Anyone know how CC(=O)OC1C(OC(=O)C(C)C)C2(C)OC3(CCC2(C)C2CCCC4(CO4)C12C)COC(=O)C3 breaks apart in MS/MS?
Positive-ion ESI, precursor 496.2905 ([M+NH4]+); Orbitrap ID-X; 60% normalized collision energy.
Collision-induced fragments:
ms2 = {81.0697: (709, "C6H9+"), 93.0697: (999, "C7H9+"), 105.0696: (685, "C8H9+"), 107.0853: (709, "C8H11+"), 119.0854: (768, "C9H11+"), 145.1012: (913, "C11H13+"), 157.1011: (866, "C12H13+"), 159.1168: (832, "C12H15+"), 169.1013: (873, "C13H13+"), 171.1169: (681, "C13H15+"), 183.1171: (772, "C14H15+"), 197.1325: (653, "C15H17+")}
